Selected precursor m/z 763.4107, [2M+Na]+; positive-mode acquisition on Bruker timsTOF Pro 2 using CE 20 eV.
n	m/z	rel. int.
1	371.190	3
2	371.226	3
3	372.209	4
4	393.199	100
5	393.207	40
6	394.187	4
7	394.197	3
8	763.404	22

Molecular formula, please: C19H26N6O2. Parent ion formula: C38H52N12NaO4+.
